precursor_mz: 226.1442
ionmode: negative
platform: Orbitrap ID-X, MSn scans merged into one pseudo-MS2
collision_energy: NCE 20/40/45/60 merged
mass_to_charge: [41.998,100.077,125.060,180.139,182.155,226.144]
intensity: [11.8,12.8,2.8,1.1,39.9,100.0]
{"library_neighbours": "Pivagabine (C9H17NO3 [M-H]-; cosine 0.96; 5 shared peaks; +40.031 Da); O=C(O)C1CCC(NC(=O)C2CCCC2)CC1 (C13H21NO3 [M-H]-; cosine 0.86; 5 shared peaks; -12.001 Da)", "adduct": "[M-H]-", "candidate_formulas": "C12H21NO3 (-2.9 ppm)", "formula": "C12H21NO3", "precursor_ion": "C12H20NO3-", "rdbe": "3", "smiles": "O=C(O)C1CCC(NC(=O)C(C)(C)C)CC1"}
